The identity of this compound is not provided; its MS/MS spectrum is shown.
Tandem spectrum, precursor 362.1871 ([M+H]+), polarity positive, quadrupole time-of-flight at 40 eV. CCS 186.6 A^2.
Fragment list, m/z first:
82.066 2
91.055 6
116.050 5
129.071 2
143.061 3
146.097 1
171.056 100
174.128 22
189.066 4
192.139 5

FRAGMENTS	192.139 C12H18NO+, 189.066 C10H9N2O2+, 174.128 C12H16N+, 171.056 C10H7N2O+, 143.061 C9H7N2+, 91.055 C7H7+
FORMULA	C22H23N3O2
RDBE	13
SMILES	O=C(c1c[nH]c(-c2ccccc2)n1)N1CCCC(CO)(c2ccccc2)C1
